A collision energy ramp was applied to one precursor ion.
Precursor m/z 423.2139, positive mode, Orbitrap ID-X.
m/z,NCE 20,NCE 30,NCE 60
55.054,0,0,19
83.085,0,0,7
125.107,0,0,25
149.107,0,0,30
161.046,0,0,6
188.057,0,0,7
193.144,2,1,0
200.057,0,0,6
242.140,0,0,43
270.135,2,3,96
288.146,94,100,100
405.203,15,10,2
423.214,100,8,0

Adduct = [M+H]+
Formula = C22H26N6O3
Smiles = COc1ccc(NC(=O)c2cn(-c3cc(N4CCCC(C)C4)ncn3)cn2)c(OC)c1
Name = N-(2,4-DIMETHOXYPHENYL)-1-[6-(3-METHYLPIPERIDIN-1-YL)PYRIMIDIN-4-YL]-1H-IMIDAZOLE-4-CARBOXAMIDE
